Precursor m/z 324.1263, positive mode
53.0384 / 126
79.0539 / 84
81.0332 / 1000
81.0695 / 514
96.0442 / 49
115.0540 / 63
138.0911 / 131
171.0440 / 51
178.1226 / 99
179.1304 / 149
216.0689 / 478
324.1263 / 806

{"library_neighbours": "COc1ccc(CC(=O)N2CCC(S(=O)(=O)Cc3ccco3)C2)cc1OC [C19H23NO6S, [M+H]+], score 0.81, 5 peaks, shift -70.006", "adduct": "[M+H]+", "neutral_mass": "323.1191", "formula": "C16H21NO4S", "smiles": "C1CC(S(=O)(=O)Cc2ccco2)CN1C(=O)C1CC=CCC1", "instrument": "Orbitrap ID-X, MSn scans merged into one pseudo-MS2", "collision_energy": "stepped or merged NCE 20/30/40/60"}
